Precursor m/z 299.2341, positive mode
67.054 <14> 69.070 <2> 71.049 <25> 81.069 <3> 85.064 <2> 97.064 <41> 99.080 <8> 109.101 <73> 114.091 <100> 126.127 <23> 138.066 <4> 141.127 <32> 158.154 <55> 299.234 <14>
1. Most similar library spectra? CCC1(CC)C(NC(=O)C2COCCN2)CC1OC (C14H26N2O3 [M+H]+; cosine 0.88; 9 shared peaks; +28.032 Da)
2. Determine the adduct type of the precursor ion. [M+H]+
3. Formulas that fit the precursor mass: C16H30N2O3 (+4.0 ppm), C14H27FN6 (-4.4 ppm)
4. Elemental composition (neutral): C16H30N2O3
5. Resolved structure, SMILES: C1(OC)CC(NC(=O)C(N)C2CCOCC2)C1(CC)CC
6. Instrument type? Orbitrap ID-X
7. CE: 30% (normalized)
